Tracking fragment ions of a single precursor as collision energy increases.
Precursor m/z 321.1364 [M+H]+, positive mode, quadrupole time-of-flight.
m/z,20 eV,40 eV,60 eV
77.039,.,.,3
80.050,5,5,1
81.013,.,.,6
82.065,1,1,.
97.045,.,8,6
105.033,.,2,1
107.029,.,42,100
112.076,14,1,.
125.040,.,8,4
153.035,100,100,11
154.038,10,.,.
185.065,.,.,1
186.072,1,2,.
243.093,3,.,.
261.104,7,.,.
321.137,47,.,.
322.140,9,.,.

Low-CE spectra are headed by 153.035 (C8H6FO2+); high-CE spectra are headed by 107.029 (C7H4F+).
Q: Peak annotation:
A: 153.035 C8H6FO2+, 112.076 C6H10NO+, 107.029 C7H4F+
Q: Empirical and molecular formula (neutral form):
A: C15H17FN4O3
Q: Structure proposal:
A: COC1CN(C(=O)c2ccc(CO)c(F)c2)CC1c1c[nH]nn1
